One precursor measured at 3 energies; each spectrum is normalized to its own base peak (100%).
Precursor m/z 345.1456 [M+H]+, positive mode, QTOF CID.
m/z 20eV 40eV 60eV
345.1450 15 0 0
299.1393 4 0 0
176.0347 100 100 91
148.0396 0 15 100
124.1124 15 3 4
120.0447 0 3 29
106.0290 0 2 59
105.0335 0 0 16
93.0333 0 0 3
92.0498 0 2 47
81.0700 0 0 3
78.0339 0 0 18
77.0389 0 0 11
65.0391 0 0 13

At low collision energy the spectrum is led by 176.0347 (C9H6NO3+); at high energy, 148.0396 (C8H6NO2+) takes over.
{"fragments": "176.0347 C9H6NO3+; 148.0396 C8H6NO2+; 124.1124 C8H14N+; 120.0447 C7H6NO+; 106.0290 C6H4NO+; 105.0335 C7H5O+; 92.0498 C6H6N+; 78.0339 C5H4N+", "formula": "C18H20N2O5", "smiles": "N1C(=O)COc2cc(C(=O)N3C(C(=O)O)CC4CCCCC43)ccc21"}
